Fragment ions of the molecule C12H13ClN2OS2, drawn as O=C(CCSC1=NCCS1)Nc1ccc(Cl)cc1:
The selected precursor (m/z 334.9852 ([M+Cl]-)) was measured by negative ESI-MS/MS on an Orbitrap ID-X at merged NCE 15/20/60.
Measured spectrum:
57.9751: 14 = CNS-
70.0656: 10
126.0109: 48 = C6H5ClN-
223.0635: 39
239.0049: 2 = C10H8ClN2OS-
299.0075: 100 = C12H12ClN2OS2-
334.9843: 15
